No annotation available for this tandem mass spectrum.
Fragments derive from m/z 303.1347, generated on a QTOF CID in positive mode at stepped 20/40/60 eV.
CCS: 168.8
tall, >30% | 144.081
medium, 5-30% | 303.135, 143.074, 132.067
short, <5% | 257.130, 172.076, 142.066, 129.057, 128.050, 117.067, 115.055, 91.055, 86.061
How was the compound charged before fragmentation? [M+H]+. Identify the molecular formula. C16H18N2O4. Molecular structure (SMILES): Cc1ccc2c(CC(=O)N3CCOC(C(=O)O)C3)c[nH]c2c1.
